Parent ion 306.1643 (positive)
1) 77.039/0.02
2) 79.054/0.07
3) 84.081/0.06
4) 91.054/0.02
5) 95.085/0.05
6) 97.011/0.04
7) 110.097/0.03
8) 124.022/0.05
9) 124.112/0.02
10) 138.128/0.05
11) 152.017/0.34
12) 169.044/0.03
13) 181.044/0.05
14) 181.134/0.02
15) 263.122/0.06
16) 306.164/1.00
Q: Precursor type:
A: [M+H]+
Q: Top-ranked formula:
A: C16H23N3OS
Q: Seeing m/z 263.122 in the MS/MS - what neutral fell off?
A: C2H5N
Q: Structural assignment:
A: CN1CCCC1C1CCCN1C(=O)c1csc(C2CC2)n1
Q: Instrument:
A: Bruker timsTOF Pro 2
Q: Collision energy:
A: stepped 20/40/60 eV
Q: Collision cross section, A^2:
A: 173.2
